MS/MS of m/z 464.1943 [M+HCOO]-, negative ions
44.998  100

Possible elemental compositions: C23H25N5O3 (+0.9 ppm), C12H28ClF2N9O3 (-2.6 ppm), C20H31F2NO4S (+4.6 ppm); 53 CHNOPSFCl formulas within 5 ppm
What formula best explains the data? C23H25N5O3
Candidate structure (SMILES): C(=O)(NC(C)CCc1ccccc1)c1nnc2n(c1=O)CCN2c1ccc(OC)cc1
MS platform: Orbitrap ID-X
CE: NCE 15
